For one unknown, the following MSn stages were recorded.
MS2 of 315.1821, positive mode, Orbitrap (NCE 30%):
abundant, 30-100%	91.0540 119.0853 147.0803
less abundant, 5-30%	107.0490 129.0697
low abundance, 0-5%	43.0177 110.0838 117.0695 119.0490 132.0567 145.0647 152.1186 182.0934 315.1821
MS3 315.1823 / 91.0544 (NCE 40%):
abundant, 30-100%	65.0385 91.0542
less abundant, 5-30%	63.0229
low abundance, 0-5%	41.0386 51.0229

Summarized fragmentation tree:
C17H23N4O2+, minus C10H16N4O2 gives C7H7+
Note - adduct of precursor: [M+H]+
Which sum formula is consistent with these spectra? C17H22N4O2
Suggested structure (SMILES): c1ccc(OC2CC2)c(Cn2cc(CN3CCOCC3)nn2)c1
